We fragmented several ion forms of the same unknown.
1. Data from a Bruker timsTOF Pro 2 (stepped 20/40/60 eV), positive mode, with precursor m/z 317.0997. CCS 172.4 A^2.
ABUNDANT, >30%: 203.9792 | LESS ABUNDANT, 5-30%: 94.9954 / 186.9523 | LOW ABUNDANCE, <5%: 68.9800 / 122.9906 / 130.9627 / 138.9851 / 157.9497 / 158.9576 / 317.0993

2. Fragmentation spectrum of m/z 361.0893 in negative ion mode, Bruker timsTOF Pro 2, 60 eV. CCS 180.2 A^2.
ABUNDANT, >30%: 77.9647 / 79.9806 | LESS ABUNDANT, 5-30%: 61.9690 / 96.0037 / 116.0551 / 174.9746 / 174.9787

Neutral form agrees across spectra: 316.0924 from 317.0997 as [M+H]+; 316.0911 from 361.0893 as [M+HCOO]-.
Provide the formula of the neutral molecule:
C13H20N2O3S2
Major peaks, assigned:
from the [M+HCOO]- precursor, 96.0037 C5H4S-, 79.9806 H2NO2S-, 77.9647 NO2S-, 61.9690 NOS-
Structural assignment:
c1(S(N)(=O)=O)cc(C(=O)N(CC(C)C)C2CC2)sc1C
